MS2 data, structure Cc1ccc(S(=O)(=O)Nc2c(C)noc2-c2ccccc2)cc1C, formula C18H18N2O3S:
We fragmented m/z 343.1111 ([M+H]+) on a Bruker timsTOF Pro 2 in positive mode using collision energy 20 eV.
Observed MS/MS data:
(105.0336,314),(105.0699,763) [C8H9+],(145.0759,141) [C9H9N2+],(146.0840,187) [C9H10N2+],(153.0372,890) [C8H9OS+],(169.0318,640) [C8H9O2S+],(174.0792,1000) [C10H10N2O+],(343.1108,307) [C18H19N2O3S+]
CCS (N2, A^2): 175.4
